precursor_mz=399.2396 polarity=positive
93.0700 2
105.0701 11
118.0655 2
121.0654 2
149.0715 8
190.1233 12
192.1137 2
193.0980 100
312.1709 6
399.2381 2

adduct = [M+H]+
formula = C22H30N4O3
precursor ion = C22H31N4O3+
rdbe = 10
smiles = CC1Cc2c(C(=O)NCc3ccccc3CN3CCOCC3)nn(C)c2C(C)O1
instrument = Bruker timsTOF Pro 2
collision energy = 40 eV
ccs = 198.2
